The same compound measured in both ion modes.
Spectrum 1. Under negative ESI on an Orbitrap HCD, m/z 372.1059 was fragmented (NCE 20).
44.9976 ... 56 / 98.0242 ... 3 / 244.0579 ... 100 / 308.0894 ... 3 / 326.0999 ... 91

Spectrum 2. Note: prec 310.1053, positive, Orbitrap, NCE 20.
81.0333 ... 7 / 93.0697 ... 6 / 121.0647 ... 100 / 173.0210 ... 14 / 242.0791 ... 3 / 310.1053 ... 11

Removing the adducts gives 327.1077 from 372.1059 as [M+HCOO]-, 327.1086 from 310.1053 as [M+H-H2O]+.
Q: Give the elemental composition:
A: C16H16F3NO3
Q: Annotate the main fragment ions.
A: from the [M+H-H2O]+ precursor, 242.0791 C12H11F3NO+; 173.0210 C8H4F3O+; 121.0647 C8H9O+; 93.0697 C7H9+; 81.0333 C5H5O+
Q: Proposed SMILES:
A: CC(O)(CNC(=O)c1ccccc1C(F)(F)F)Cc1ccco1
